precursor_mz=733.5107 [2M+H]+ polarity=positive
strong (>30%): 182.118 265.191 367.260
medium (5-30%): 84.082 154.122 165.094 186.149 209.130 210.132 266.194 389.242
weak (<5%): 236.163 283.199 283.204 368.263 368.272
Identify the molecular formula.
C20H34N2O4
Which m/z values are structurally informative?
84.082 = tetrahydropyridinium (piperidine type)
Annotated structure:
CC(C)CC1CC(C(=O)N2CCC(OCC3CCCO3)CC2)CC(=O)N1
MS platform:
Bruker timsTOF Pro 2
Collision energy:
60 eV
CCS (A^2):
280.2
